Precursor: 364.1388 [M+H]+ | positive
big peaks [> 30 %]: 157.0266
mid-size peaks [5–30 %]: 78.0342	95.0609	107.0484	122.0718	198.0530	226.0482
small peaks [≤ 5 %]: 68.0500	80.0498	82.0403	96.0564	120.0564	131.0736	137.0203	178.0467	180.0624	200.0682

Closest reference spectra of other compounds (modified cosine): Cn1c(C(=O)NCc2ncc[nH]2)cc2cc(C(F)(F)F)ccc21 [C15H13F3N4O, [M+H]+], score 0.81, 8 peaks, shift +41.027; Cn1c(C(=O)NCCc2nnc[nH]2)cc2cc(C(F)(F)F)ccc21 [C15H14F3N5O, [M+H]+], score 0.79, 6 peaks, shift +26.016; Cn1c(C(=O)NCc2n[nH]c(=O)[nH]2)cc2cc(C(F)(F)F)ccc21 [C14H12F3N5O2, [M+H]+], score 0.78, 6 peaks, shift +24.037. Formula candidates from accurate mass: C17H16F3N5O (+2.3 ppm), C9H20F3N7O3S (+4.1 ppm), C12H25ClF2N3O3P (+6.9 ppm); 83 CHNOPSFCl formulas within 10 ppm. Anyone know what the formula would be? C17H16F3N5O. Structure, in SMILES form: Cn1c(C(=O)NC2(c3nnc[nH]3)CCC2)cc2cc(C(F)(F)F)ccc21. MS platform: Bruker timsTOF Pro 2. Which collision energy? 60 eV. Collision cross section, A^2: 189.2.
